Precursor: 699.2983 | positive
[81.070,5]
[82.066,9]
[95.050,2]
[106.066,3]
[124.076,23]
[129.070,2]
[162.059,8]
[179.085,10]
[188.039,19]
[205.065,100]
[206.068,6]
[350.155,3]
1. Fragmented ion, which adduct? [2M+H]+
2. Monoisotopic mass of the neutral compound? 349.1460
3. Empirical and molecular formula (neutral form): C17H23N3O3S
4. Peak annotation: 188.039 C7H10NO3S+, 162.059 C6H12NO2S+, 124.076 C7H10NO+, 82.066 C5H8N+, 81.070 C6H9+
5. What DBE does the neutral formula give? 8
6. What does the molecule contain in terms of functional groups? sulfonamide, urea, benzene ring, piperidine
7. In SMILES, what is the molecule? C12c3ccccc3CC1C2NC(=O)N1CCC(CS(N)(=O)=O)CC1
8. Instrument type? Bruker timsTOF Pro 2
9. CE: 60 eV
10. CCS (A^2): 252.4
